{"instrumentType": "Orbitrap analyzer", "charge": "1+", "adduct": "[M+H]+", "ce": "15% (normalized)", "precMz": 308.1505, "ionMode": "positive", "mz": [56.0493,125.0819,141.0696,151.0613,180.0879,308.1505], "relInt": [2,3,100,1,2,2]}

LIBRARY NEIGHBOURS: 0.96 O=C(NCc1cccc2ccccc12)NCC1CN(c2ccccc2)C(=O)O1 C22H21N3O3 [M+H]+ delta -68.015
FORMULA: C17H17N5O
FRAGMENTS: 141.0696 C11H9+, 125.0819 C5H9N4+
GROUPS: urea; benzene ring
SMILES: O=C(NCc1cccc2ccccc12)N1CC(n2nccn2)C1
